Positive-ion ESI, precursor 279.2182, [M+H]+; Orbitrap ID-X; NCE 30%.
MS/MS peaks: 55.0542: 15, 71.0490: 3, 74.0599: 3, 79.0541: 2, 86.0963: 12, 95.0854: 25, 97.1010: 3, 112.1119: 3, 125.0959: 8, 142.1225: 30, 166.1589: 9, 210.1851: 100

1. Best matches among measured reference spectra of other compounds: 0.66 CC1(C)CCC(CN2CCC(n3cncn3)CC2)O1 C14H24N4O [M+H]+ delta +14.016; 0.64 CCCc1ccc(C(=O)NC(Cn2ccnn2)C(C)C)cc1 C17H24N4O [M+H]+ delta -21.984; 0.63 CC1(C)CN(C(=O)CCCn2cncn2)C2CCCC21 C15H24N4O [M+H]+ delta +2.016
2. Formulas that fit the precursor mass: C15H26N4O (+0.9 ppm), C12H27FN4O2 (-3.2 ppm)
3. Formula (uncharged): C15H26N4O
4. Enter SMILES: C1CC2(C1)CC(NC(C)C(C)(C)n1cncn1)CCO2
